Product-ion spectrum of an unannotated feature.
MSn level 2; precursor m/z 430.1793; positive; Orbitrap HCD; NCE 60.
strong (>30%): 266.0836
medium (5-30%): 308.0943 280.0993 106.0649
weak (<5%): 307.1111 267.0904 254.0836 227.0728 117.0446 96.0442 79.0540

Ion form [M+H]+; neutral M computed as 430.1793 - 1.0073 = 429.1720.
Of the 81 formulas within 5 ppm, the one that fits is C23H20FN7O (+1.6 ppm, RDBE 17).
Breaking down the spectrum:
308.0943 C16H11FN5O+, loss of C7H10N2
280.0993 C15H11FN5+, loss of C8H10N2O
266.0836 C14H9FN5+, loss of C9H12N2O
106.0649 C7H8N+, loss of C16H13FN6O
Bond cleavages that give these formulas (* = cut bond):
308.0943 *C(=O)CCc1nnc2c3cc(-c4ccc(F)cc4)nn3ccn12
280.0993 *CCc1nnc2c3cc(-c4ccc(F)cc4)nn3ccn12
266.0836 *Cc1nnc2c3cc(-c4ccc(F)cc4)nn3ccn12
106.0649 *CCc1cccnc1
Pretty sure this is 3-[9-(4-FLUOROPHENYL)PYRAZOLO[1,5-A][1,2,4]TRIAZOLO[3,4-C]PYRAZIN-3-YL]-N-[2-(3-PYRIDINYL)ETHYL]PROPANAMIDE, C23H20FN7O, SMILES O=C(CCc1nnc2c3cc(-c4ccc(F)cc4)nn3ccn12)NCCc1cccnc1.
